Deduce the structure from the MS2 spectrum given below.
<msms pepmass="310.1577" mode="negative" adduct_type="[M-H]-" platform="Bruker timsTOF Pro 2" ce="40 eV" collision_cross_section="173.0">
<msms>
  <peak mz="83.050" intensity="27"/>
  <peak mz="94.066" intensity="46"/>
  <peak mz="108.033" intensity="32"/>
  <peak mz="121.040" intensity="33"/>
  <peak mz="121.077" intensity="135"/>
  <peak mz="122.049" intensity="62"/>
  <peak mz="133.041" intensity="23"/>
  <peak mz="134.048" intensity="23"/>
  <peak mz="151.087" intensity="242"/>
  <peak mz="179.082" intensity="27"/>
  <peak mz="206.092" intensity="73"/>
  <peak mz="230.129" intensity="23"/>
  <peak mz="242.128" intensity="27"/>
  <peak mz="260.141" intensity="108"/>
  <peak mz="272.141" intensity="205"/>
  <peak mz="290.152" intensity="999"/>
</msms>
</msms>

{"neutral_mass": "311.1645", "fragments": "290.152 C15H20N3O3-, 272.141 C12H19FN3O3-, 206.092 C10H12N3O2-, 151.087 C8H11N2O-, 121.077 C7H9N2-", "formula": "C15H22FN3O3", "rdbe": "6", "groups": "amide, alcohol, piperidine, pyrazole", "smiles": "O=C(c1c[nH]nc1C1CCOCC1)N1CCCC(F)(CO)C1"}
